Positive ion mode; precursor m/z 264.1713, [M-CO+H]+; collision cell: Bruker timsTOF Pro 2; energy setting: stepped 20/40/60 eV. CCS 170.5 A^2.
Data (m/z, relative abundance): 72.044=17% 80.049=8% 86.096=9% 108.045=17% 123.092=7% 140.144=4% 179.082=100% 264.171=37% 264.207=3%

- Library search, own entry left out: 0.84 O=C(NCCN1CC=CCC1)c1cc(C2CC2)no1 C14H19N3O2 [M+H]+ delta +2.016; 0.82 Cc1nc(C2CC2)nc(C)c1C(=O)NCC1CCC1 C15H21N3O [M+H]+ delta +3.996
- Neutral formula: C15H21N3O3
- Determine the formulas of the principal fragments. 179.082 C9H11N2O2+; 123.092 C7H11N2+; 108.045 C6H6NO+; 86.096 C5H12N+; 80.049 C5H6N+; 72.044 C3H6NO+
- Functional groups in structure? amide, lactam, piperazine
- Enter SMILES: o1nc(C2CC2)cc1C(=O)N1CCNC(=O)C1CC(C)C
- What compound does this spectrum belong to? 4-(3-cyclopropyl-1,2-oxazole-5-carbonyl)-3-(2-methylpropyl)piperazin-2-one
